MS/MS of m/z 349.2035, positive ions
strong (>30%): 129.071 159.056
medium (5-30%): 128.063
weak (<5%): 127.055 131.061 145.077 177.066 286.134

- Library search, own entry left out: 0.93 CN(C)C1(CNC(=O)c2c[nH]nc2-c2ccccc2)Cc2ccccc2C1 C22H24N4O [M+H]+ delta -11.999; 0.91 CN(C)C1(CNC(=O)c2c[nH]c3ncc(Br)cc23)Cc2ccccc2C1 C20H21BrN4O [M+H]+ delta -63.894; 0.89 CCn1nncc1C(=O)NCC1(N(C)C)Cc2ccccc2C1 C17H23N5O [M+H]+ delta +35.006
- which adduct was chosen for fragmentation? [M+H]+
- Which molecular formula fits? C21H24N4O
- Structure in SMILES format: Cc1nc2c(C(=O)NCC3(N(C)C)Cc4ccccc4C3)cccc2[nH]1
- Instrument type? Bruker timsTOF Pro 2
- CE: 40 eV
